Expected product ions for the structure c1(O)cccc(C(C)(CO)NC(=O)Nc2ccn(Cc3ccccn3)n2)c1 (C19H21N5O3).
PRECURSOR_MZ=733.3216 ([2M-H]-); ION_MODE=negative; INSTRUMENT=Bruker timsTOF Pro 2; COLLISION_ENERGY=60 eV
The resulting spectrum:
strong (>30%): 136.077 [C8H10NO-] 162.056 [C9H8NO2-] 336.147 [C18H18N5O2-]
medium (5-30%): 119.051 [C8H7O-] 166.087 [C9H12NO2-] 173.084 [C9H9N4-]
weak (<5%): 94.041 [C4H4N3-] 134.061 [C8H8NO-] 149.062 [C9H9O2-] 192.070
